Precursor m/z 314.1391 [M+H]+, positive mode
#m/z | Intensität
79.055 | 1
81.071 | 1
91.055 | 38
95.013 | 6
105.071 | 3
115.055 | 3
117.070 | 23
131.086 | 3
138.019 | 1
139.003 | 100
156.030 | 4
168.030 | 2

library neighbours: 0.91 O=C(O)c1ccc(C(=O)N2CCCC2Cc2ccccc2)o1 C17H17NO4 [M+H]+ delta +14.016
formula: C18H19NO4
diagnostic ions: 91.055 = benzyl/tropylium
smiles: O=C(O)c1ccc(C(=O)N2CCCC2CCc2ccccc2)o1
instrument: Bruker timsTOF Pro 2
collision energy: 40 eV
ccs: 170.4
